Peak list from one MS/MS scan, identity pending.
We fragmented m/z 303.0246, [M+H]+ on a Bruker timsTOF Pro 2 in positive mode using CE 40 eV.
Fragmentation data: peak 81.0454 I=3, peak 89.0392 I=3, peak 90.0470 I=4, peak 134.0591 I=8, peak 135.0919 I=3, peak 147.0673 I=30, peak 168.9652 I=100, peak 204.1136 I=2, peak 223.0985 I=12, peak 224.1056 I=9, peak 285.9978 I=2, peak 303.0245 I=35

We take [M+H]+, so the intact neutral weighs 303.0246 - 1.0073 = 302.0173 Da.
The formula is C13H11BrN4 (+2.0 ppm, RDBE 10).
Fragment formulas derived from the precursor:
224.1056 C13H12N4+, loss of a bromine radical (Br)
223.0985 C13H11N4+, loss of hydrogen bromide (BrH)
168.9652 C7H6Br+, loss of C6H6N4
147.0673 C7H7N4+, loss of C6H5Br
134.0591 C6H6N4+, loss of C7H6Br
90.0470 C7H6+, loss of C6H6BrN4
89.0392 C7H5+, loss of C6H7BrN4
This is 2-[(3-bromophenyl)methyl]-1H-imidazo[4,5-b]pyridin-5-amine (C13H11BrN4): Nc1ccc2[nH]c(Cc3cccc(Br)c3)nc2n1
Isomeric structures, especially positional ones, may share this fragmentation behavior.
